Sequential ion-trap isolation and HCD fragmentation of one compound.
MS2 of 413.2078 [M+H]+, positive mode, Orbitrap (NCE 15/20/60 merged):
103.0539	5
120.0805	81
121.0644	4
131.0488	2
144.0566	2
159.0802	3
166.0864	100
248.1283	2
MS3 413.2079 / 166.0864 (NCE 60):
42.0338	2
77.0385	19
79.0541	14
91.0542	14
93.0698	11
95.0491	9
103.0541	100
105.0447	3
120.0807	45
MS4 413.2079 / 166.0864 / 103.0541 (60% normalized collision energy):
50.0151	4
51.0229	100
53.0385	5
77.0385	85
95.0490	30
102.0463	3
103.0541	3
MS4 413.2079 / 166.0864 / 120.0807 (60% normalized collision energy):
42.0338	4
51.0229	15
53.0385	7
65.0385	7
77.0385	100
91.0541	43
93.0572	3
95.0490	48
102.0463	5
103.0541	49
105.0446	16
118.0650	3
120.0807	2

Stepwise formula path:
C23H29N2O5+, minus C14H17NO3 gives C9H12NO2+, minus CH5NO2 gives C8H7+
C23H29N2O5+, minus C14H17NO3 gives C9H12NO2+, minus CH2O2 gives C8H10N+
{"formula": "C23H28N2O5", "smiles": "COc1ccc(C2(CNC(=O)NC(Cc3ccccc3)C(=O)O)CCOCC2)cc1"}
